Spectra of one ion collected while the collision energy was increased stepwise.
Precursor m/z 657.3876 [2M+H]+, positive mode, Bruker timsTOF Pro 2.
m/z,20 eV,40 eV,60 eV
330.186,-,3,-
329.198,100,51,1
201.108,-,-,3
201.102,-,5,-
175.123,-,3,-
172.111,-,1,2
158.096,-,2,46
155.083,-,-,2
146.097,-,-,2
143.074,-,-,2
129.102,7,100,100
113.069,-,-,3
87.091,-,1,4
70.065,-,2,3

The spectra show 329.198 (C18H25N4O2+) as the strongest signal at low energy, with 129.102 (C6H13N2O+) taking its place at high energy.
Elemental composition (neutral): C18H24N4O2
Output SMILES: c1(C)ccc2c(CCNC(=O)NC3CCN(C(C)=O)C3)c[nH]c2c1
